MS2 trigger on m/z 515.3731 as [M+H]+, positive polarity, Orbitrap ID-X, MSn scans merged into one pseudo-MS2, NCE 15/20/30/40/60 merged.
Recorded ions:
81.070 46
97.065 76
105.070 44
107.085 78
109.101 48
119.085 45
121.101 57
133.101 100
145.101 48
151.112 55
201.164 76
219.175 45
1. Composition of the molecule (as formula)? C32H50O5
2. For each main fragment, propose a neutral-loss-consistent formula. 201.164 C15H21+, 151.112 C10H15O+, 145.101 C11H13+, 133.101 C10H13+, 121.101 C9H13+, 109.101 C8H13+, 107.085 C8H11+, 97.065 C6H9O+
3. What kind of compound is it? Lipids and lipid-like molecules > Prenol lipids > Triterpenoids
4. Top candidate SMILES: CC(=O)OC(CC(C)C1=C2CC(O)C3C4(C)CCC(=O)C(C)(C)C4CCC3(C)C2(C)CC1)C1OC1(C)C
5. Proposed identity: Alisol B 23-acetate
